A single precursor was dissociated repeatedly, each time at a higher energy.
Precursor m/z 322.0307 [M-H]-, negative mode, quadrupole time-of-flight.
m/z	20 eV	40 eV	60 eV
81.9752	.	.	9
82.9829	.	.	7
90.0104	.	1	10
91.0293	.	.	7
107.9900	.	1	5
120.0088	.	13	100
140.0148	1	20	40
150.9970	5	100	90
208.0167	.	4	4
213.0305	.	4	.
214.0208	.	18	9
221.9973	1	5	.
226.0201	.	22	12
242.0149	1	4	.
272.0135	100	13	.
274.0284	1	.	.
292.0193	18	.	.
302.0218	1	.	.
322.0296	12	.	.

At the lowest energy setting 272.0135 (C12H6N3O3S-) is the base peak; at the highest, 120.0088 (C6H2NO2-) is.
- MS2 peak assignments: 292.0193 C12H7FN3O3S-, 272.0135 C12H6N3O3S-, 214.0208 C11H6N2OS-, 150.9970 C6H3N2OS-, 140.0148 C6H3FNO2-, 120.0088 C6H2NO2-
- Determine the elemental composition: C13H10FN3O4S
- Connectivity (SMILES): O=C(Nc1nc2c(s1)COCC2)c1ccc([N+](=O)[O-])cc1F
